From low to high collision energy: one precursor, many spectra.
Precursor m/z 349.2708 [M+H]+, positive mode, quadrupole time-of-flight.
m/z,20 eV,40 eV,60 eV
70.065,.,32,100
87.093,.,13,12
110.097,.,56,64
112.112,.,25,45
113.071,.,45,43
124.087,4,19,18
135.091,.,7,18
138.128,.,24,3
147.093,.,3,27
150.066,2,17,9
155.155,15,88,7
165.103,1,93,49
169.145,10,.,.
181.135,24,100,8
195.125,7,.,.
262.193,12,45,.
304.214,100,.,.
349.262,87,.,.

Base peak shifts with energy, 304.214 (C16H26N5O+) first, then 70.065 (C4H8N+) at the top of the ramp.
FRAGMENTS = 304.214 C16H26N5O+, 181.135 C10H17N2O+, 165.103 C9H13N2O+, 155.155 C9H19N2+, 150.066 C7H8N3O+, 147.093 C9H11N2+, 138.128 C9H16N+, 135.091 C8H11N2+
FORMULA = C18H32N6O
SMILES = CN(C)C(CNC(=O)NC1CCN(C2CCCC2)C1)c1cnn(C)c1
